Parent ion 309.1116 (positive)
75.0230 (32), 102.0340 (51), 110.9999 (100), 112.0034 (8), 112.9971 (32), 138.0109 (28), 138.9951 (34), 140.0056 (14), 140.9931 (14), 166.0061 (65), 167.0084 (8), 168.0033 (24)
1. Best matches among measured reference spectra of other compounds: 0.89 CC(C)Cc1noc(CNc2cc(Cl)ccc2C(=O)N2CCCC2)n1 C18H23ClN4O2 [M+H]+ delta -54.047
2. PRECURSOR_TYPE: [M+H]+
3. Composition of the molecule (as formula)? C14H17ClN4O2
4. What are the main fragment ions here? 166.0061 C8H5ClNO+, 110.9999 C6H4Cl+, 102.0340 C7H4N+
5. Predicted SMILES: CCc1noc(CNc2cc(Cl)ccc2C(=O)N(C)C)n1
6. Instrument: Bruker timsTOF Pro 2
7. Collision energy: 60 eV
8. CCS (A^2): 167.9
